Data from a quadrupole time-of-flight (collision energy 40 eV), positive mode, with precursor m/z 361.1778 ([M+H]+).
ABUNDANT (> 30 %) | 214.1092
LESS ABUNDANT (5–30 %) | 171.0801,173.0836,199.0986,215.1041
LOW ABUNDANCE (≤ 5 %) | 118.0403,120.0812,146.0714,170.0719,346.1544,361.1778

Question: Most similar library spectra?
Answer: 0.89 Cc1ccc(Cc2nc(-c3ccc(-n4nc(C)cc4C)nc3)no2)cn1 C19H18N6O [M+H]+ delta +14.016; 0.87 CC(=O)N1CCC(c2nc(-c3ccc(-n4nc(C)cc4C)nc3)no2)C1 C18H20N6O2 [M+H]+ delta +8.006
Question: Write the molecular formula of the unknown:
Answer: C20H20N6O
Question: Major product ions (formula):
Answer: 214.1092 C11H12N5+; 120.0812 C8H10N+
Question: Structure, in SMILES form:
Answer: Cc1cc(C)nn1-c1ccc(-c2noc(C(C)(C)c3cccnc3)n2)cn1
